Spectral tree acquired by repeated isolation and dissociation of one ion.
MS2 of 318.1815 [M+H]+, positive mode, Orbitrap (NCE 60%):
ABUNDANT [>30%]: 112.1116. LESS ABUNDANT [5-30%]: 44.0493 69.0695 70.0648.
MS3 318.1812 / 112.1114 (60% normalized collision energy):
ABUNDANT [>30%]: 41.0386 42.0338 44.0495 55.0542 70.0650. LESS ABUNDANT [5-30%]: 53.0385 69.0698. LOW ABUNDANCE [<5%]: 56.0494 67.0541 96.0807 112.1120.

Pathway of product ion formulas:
C17H24N3O3+, minus C10H10N2O3 gives C7H14N+
1. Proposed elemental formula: C17H23N3O3
2. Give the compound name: 1-{[3-(3,4-dimethoxyphenyl)-1,2,4-oxadiazol-5-yl]methyl}-4-methylpiperidine
3. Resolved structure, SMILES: COc1ccc(-c2noc(CN3CCC(C)CC3)n2)cc1OC
